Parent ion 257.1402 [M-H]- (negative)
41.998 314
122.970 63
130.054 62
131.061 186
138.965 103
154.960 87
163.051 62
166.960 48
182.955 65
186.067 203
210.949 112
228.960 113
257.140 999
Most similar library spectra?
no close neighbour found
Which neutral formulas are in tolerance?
C14H26S2 (-0.5 ppm), C14H18N4O (-2.3 ppm), C9H18F4N4 (+2.8 ppm), C6H20ClFN8 (-3.4 ppm); 6 CHNOPSFCl formulas within 5 ppm
Molecular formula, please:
C14H18N4O
Which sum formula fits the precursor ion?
C14H17N4O-
Neutral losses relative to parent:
C4H9N (pyrrolidine) to 186.067
Structure, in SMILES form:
O=C(NCCc1ccc2cn[nH]c2c1)N1CCCC1
Instrument:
Orbitrap ID-X
Which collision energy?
NCE 20/45/60 merged
